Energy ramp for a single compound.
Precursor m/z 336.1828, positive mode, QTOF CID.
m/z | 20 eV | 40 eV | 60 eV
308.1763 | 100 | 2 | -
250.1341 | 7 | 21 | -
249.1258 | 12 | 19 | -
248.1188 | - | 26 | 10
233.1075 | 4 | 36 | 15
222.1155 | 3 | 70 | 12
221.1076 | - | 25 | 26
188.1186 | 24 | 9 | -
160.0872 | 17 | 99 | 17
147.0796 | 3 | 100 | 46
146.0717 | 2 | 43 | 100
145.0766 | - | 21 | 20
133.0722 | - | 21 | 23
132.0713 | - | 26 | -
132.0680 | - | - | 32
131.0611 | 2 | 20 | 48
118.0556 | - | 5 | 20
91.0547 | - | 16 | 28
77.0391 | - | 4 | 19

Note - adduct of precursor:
[M+H]+
For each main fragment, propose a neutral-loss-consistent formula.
147.0796 C10H11O+, 91.0547 C7H7+, 77.0391 C6H5+
Q: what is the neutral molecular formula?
C19H21N5O
Suggested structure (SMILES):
Cc1ccc(-n2nnnc2N2CCCOC(c3ccccc3)C2)cc1
